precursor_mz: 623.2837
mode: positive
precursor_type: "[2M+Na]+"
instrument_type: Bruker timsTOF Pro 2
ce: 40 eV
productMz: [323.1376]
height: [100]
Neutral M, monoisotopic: 300.1474. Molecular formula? C17H20N2O3. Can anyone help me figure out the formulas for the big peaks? 323.1376 C17H20N2NaO3+.
